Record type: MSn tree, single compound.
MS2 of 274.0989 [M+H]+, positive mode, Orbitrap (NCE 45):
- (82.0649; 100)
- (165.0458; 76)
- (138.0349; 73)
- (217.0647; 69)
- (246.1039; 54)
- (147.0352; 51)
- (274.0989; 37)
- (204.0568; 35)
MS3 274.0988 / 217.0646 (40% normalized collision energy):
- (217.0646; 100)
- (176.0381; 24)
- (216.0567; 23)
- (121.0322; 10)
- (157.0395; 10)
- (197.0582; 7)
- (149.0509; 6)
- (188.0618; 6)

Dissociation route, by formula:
C14H13FN3O2+, minus C3H5O gives C11H8FN3O+
FORMULA: C14H12FN3O2
SMILES: CCCc1nc(-c2nc3cccc(F)c3c(=O)[nH]2)co1
